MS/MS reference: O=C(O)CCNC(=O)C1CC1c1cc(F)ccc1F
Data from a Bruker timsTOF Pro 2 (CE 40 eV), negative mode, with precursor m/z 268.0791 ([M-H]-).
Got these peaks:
1) 113.0217(10%)
2) 133.0460(22%)
3) 134.0398(4%)
4) 148.0573(17%)
5) 153.0528(6%)
6) 156.0450(8%)
7) 175.0433(5%)
8) 176.0514(100%)
Collision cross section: 168.9
